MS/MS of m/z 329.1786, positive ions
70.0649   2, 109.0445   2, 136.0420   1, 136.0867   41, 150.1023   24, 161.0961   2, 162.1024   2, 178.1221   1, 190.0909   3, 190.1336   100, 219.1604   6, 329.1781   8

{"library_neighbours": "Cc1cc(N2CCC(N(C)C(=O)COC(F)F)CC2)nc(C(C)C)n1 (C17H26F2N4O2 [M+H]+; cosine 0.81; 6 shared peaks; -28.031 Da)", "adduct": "[M+H]+", "neutral_mass": "328.1722", "formula": "C18H24N4S", "smiles": "Cc1cc(C)nc(N2CCC(N3CCc4sccc4C3)CC2)n1", "instrument": "Orbitrap ID-X", "collision_energy": "30% (normalized)"}
